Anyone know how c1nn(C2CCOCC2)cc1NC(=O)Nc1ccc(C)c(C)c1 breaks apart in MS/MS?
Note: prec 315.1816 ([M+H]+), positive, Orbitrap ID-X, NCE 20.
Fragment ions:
ions = [(84.0554,2.8,"C3H6N3+"),(96.0553,2.9,"C4H6N3+"),(122.0961,5.9,"C8H12N+"),(168.1130,3.1,"C8H14N3O+"),(194.0921,9.3,"C9H12N3O2+"),(231.1237,46.3,"C12H15N4O+"),(243.1237,19.4,"C13H15N4O+"),(315.1810,100.0,"C17H23N4O2+")]
